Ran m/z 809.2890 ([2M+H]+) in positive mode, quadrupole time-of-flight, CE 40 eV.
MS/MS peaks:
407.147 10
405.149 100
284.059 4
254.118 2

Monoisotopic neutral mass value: 404.1406
Write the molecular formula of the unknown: C20H24N2O5S
Report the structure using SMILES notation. c1c(S(=O)(=O)N2CCOCC2)ccc(OC)c1C(=O)Nc1cc(C)cc(C)c1
